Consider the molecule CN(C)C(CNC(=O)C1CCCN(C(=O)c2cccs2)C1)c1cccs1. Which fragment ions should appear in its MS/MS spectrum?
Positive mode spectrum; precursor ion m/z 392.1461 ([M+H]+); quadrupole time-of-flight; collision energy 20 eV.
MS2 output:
0-5% | 110.990, 224.057
5-30% | 349.086, 392.146
30-100% | 222.059, 347.089
Ion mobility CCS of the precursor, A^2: 183.8
